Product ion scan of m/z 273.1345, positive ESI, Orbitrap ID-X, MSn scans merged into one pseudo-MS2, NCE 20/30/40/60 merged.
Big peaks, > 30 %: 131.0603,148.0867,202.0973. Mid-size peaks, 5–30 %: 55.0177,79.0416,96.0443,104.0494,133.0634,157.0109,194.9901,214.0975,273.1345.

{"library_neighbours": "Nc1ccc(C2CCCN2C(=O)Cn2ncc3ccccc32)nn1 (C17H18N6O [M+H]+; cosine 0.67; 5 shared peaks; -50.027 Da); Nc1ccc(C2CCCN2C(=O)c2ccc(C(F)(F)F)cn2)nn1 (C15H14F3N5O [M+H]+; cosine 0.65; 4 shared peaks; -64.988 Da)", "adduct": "[M+H]+", "formula": "C14H16N4O2", "fragments": "214.0975 C12H12N3O+, 202.0973 C11H12N3O+, 148.0867 C8H10N3+, 133.0634 C7H7N3+, 104.0494 C7H6N+, 96.0443 C5H6NO+, 79.0416 C5H5N+, 55.0177 C3H3O+", "smiles": "CCc1cccnc1-c1noc(C2CN(C(C)=O)C2)n1", "name": "1-{3-[3-(3-ethylpyridin-2-yl)-1,2,4-oxadiazol-5-yl]azetidin-1-yl}ethan-1-one"}
